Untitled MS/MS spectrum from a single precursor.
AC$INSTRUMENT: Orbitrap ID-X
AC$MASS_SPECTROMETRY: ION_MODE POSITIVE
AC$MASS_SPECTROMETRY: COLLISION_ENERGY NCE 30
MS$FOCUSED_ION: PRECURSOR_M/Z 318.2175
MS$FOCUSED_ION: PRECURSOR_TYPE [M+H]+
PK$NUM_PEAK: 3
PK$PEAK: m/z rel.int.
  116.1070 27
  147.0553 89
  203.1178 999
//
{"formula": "C18H27N3O2", "smiles": "CC1COCCN(C(=O)Nc2ccccc2N2CCCCC2)C1"}
